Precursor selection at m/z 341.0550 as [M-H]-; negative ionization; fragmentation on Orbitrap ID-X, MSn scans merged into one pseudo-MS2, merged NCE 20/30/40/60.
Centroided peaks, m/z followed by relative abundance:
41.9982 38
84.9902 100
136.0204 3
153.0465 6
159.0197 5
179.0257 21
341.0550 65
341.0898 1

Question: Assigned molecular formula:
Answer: C15H10F4N2O3
Question: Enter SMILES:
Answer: NC(=O)c1cc(NC(=O)c2ccccc2OC(F)(F)F)ccc1F
Question: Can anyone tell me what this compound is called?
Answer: 2-fluoro-5-[2-(trifluoromethoxy)benzamido]benzamide
